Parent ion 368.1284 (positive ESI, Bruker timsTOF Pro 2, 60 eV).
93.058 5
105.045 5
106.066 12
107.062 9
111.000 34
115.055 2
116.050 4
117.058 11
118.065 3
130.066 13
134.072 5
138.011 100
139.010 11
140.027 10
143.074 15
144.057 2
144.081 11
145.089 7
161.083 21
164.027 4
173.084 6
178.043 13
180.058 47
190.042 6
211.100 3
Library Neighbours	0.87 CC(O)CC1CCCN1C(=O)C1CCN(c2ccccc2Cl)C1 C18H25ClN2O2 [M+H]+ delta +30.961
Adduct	[M+H]+
Formula	C19H18ClN5O
Smiles	O=C(Nc1c[nH]nc1-c1ccccn1)C1CCN(c2ccccc2Cl)C1
